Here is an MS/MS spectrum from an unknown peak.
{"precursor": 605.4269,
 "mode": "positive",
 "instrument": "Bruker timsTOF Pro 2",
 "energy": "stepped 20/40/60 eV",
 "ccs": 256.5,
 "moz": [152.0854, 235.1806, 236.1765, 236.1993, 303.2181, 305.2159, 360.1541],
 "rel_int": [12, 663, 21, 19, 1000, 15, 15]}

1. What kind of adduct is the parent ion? [2M+H]+
2. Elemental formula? C17H26N4O
3. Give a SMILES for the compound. O=C(NCCCn1ccnc1)N1CC2CC3CC(C2)CC1C3
